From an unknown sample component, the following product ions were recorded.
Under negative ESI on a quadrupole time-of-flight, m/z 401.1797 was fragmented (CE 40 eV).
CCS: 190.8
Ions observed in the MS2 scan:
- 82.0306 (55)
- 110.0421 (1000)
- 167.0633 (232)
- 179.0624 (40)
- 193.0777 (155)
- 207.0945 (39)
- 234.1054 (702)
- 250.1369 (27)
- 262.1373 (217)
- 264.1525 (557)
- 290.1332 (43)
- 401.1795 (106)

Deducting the [M-H]- adduct from the precursor gives 401.1797 + 1.0073 = 402.1870 Da.
Elemental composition C21H24F2N4O2 (+0.6 ppm, RDBE 11), picked from 103 formulas within 10 ppm.
Main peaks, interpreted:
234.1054 C12H13FN3O-, loss of C9H10FNO
179.0624 C9H8FN2O-, loss of C12H15FN2O
Candidate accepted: C1CCN(CC(=O)Nc2ccc(F)cc2)CCN1CC(=O)Nc1ccc(F)cc1, C21H24F2N4O2.
